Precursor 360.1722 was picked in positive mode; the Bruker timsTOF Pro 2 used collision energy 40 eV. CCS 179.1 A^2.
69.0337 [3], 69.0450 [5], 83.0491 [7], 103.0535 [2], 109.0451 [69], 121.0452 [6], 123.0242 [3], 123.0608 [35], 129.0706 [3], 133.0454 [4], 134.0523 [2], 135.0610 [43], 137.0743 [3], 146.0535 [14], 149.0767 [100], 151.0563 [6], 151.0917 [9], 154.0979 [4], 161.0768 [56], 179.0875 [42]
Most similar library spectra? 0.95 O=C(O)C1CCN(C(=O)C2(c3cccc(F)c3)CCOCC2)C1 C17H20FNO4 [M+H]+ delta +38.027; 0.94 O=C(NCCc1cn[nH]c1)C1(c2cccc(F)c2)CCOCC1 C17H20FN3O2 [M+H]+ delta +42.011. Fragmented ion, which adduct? [M+H]+. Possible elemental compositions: C19H22FN3O3 (+1.1 ppm), C15H28ClF2NO4 (-7.2 ppm), C16H26FN3O3S (-8.3 ppm); 65 CHNOPSFCl formulas within 10 ppm. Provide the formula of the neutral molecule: C19H22FN3O3. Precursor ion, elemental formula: C19H23FN3O3+. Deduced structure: c1(C2(C(=O)NC3CC(O)C3n3cccn3)CCOCC2)cccc(F)c1.
